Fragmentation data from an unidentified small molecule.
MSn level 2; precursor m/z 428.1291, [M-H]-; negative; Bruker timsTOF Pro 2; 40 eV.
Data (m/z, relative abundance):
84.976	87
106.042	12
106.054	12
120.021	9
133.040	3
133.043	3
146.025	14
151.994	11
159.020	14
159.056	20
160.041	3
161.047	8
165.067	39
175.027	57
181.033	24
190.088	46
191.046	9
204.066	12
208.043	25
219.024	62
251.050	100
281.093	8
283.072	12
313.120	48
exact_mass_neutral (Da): 429.1358. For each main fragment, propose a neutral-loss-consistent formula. 208.043 C10H10NO2S-, 190.088 C11H12NO2-, 165.067 C8H9N2O2-, 159.056 C9H7N2O-, 159.020 C8H3N2O2-, 146.025 C8H4NO2-, 106.054 C6H6N2-, 84.976 C3HOS-. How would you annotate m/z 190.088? C11H12NO2-. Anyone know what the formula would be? C21H23N3O5S. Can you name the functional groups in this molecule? amide, methoxy, carbamate, thioether, benzene ring. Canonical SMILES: CCOc1ccc(C(=O)N2CSCC2C(=O)Nc2ccc(NC(=O)OC)cc2)cc1.
